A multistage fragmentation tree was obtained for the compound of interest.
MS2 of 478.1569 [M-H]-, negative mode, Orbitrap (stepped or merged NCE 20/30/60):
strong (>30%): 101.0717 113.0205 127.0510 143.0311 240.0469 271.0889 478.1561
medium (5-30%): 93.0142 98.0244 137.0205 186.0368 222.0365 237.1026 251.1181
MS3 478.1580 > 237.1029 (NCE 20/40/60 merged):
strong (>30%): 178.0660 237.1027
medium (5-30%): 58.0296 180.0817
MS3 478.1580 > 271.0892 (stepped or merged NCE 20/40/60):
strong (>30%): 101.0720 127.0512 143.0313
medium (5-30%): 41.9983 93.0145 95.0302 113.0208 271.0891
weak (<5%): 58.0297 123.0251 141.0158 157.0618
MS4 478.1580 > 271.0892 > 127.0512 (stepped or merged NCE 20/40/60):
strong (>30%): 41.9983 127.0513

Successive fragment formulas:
C26H22F2N3O4- -(C11H9F2NO3)-> C15H13N2O-
formula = C26H23F2N3O4
smiles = CC(NC(=O)C(O)c1cc(F)cc(F)c1)C(=O)NC1C(=O)N(C)c2ccccc2-c2ccccc21
